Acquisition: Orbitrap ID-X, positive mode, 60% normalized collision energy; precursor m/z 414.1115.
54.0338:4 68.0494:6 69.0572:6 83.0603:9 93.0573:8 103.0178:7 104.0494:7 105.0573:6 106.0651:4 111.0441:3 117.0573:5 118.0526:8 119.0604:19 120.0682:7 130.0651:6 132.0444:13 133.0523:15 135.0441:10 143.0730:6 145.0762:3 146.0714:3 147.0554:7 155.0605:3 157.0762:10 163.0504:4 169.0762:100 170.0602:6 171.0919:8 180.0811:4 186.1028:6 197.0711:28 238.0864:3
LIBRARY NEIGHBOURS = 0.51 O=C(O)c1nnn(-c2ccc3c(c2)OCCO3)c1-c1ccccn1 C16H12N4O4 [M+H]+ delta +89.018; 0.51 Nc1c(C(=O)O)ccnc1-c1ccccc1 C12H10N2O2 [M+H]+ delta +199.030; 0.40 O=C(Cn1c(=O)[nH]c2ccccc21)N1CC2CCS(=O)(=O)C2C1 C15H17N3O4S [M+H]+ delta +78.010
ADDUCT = [M+H]+
CANDIDATE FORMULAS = C20H19N3O5S (-0.8 ppm), C19H25FNO2PS2 (-1.5 ppm), C17H17F2N3O7 (+1.9 ppm), C21H20NO6P (+3.4 ppm), C24H11N7O (+4.2 ppm); 98 CHNOPSFCl formulas within 5 ppm
FORMULA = C20H19N3O5S
FRAGMENTS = 197.0711 C12H9N2O+; 169.0762 C11H9N2+; 135.0441 C8H7O2+
GROUPS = ester, methoxy, aniline nitrogen, sulfonamide, benzene ring
SMILES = COC(=O)c1ccc(S(=O)(=O)Nc2ccccc2Cc2nc(C3CC3)no2)cc1
